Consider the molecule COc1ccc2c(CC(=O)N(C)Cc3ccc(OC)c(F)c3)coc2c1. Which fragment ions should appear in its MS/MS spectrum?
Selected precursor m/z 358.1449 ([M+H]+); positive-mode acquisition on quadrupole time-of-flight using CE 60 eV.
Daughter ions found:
S > 30 %: 139.0560 [C8H8FO+] | M 5–30 %: 77.0385 [C6H5+]	96.0370 [C6H5F+]	105.0338 [C7H5O+]	109.0450 [C7H6F+]	124.0322 [C7H5FO+] | W ≤ 5 %: 91.0543 [C7H7+]
